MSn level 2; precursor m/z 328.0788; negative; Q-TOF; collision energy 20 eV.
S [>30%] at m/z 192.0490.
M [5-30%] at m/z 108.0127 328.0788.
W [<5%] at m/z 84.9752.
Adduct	[M-H]-
Formula	C13H19N3O3S2
Rdbe	6
Smiles	Cc1ccccc1NC(=O)C1CSCN1S(=O)(=O)N(C)C
